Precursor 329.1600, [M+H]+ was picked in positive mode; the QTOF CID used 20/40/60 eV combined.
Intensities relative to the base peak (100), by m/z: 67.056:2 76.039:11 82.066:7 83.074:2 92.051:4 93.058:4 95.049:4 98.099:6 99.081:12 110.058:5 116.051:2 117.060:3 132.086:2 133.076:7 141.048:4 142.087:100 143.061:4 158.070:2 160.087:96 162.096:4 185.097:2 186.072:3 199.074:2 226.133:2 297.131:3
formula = C17H20N4O3
groups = amide, methoxy, carbamate, benzene ring, pyrazole
smiles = COC(=O)NC1(C(=O)Nc2ccc(-c3cc[nH]n3)cc2)CCCC1
